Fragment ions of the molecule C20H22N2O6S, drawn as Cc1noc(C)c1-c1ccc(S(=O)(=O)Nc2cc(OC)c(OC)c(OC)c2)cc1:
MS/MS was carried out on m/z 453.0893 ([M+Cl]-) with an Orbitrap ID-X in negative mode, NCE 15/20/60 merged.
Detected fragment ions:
[65.9979,17]
[171.0681,5]
[172.0759,13]
[236.0381,21]
[359.0691,5]
[387.0658,46]
[402.0894,5]
[417.1125,100]
